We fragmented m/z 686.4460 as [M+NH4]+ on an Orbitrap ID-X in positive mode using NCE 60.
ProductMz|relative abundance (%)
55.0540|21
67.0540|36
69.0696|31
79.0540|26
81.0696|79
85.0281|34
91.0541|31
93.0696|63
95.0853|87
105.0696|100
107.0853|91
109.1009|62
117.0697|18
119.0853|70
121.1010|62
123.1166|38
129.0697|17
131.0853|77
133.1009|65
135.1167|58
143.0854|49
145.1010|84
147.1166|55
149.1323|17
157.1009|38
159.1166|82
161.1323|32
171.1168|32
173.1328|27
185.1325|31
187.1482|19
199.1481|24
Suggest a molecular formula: C36H60O11
Calculate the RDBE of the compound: 7
Tentative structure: CC(CCC(O)C(C)(C)O)C1CCC2(C)C3CCC4C(C)(C(=O)OC5OC(CO)C(O)C(O)C5O)C(O)CC(O)C45CC35CCC12C
